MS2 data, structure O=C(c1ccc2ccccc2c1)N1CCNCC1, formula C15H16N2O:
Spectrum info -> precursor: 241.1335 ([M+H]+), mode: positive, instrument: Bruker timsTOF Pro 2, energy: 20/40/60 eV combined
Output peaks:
241.134/32 155.050/1000 145.065/23 127.055/997 126.047/54 101.039/29 77.039/69
